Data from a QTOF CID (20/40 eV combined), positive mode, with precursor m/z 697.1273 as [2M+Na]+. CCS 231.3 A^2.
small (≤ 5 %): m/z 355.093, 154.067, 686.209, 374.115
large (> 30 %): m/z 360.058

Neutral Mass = 337.0693
Formula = C14H15ClF3NO3
Precursor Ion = C28H30Cl2F6N2NaO6+
Rdbe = 6
Groups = amide; alcohol; benzene ring; pyrrolidine; aryl fluoride; aryl chloride
Smiles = O=C(CCOc1ccc(F)c(Cl)c1)N1CC(F)(F)CC1CO
